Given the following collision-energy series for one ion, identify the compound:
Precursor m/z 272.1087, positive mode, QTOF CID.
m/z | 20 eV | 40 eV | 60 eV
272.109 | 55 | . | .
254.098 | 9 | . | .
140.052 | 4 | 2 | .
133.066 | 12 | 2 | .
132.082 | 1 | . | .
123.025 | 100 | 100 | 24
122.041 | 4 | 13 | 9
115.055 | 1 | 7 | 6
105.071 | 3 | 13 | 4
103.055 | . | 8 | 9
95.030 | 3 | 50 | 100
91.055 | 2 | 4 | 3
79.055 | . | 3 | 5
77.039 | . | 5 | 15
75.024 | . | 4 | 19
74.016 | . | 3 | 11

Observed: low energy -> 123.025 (C7H4FO+) base peak; high energy -> 95.030 (C6H4F+) base peak.
{"adduct": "[M+H]+", "formula": "C16H14FNO2", "smiles": "c1cc(C(=O)NC2(c3ccccc3)COC2)ccc1F"}
